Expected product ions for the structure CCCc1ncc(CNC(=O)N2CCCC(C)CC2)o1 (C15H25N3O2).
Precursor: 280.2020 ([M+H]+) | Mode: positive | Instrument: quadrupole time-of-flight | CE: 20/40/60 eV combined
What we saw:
84.081 29
95.086 8
97.040 12
97.101 12
98.097 16
112.113 9
114.128 23
140.107 99
167.082 43
193.134 15
210.160 18
280.202 100
